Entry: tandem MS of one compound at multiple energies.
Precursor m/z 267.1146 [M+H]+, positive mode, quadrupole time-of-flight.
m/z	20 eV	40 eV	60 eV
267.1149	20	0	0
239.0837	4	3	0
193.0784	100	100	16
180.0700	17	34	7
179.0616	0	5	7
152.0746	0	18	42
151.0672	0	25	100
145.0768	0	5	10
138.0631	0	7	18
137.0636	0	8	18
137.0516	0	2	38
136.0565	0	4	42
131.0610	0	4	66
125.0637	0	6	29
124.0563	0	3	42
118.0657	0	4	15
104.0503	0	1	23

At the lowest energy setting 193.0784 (C10H10FN2O+) is the base peak; at the highest, 151.0672 (C8H8FN2+) is.
Major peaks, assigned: 193.0784 C10H10FN2O+; 180.0700 C9H9FN2O+; 152.0746 C8H9FN2+; 151.0672 C8H8FN2+; 137.0516 C7H6FN2+; 136.0565 C8H7FN+; 125.0637 C7H8FN+; 124.0563 C7H7FN+
What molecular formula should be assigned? C13H15FN2O3
Can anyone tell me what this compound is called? ethyl 2-[(7-fluoro-2-oxo-1,2,3,4-tetrahydroquinolin-6-yl)amino]acetate
In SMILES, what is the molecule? CCOC(=O)CNc1cc2c(cc1F)NC(=O)CC2
